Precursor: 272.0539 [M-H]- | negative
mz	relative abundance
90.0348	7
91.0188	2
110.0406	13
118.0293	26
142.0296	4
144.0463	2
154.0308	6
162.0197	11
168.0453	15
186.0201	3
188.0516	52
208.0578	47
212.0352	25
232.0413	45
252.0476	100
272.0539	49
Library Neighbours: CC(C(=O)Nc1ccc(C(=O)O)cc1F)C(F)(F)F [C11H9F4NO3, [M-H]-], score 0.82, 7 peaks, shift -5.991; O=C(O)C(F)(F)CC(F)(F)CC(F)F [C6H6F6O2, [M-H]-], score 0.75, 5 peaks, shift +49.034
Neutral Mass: 273.0613
Formula: C12H10F3NO3
Fragments: 252.0476 C12H8F2NO3-; 208.0578 C11H8F2NO-; 188.0516 C11H7FNO-
Smiles: O=C(O)c1ccc(NC(=O)C2CC(F)(F)C2)c(F)c1
Name: 4-(3,3-difluorocyclobutaneamido)-3-fluorobenzoic acid
Instrument: Bruker timsTOF Pro 2
Collision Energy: stepped 20/40/60 eV
Ccs: 155.7
